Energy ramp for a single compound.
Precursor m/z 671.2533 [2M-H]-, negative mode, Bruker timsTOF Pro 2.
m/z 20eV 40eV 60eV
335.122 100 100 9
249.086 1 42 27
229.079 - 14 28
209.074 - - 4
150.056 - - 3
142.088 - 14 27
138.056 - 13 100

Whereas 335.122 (C14H18F3N2O4-) is the most intense fragment under gentle conditions, 138.056 (C7H8NO2-) prevails under harsh ones.
Question: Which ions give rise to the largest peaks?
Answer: 335.122 C14H18F3N2O4-, 249.086 C10H12F3N2O2-, 229.079 C10H11F2N2O2-, 142.088 C7H12NO2-, 138.056 C7H8NO2-
Question: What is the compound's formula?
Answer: C14H19F3N2O4
Question: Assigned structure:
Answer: CC(CN(C(=O)C1CC(=O)N(CC(F)(F)F)C1)C1CC1)C(=O)O
